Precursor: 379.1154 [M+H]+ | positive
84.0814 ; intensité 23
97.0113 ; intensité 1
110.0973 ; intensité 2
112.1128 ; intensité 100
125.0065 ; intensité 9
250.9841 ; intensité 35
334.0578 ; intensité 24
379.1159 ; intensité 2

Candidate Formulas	C18H22N2O3S2 (+2.5 ppm), C10H18F4N6O3S (-4.2 ppm), C10H25Cl2N6O3P (-5.7 ppm), C17H17F2N4O2P (+6.4 ppm); 146 CHNOPSFCl formulas within 10 ppm
Formula	C18H22N2O3S2
Smiles	CCN1CCCC(NC(=O)c2ccc(S(=O)(=O)c3ccccc3)s2)C1
Instrument	Bruker timsTOF Pro 2
Collision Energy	40 eV
Ccs	202.5
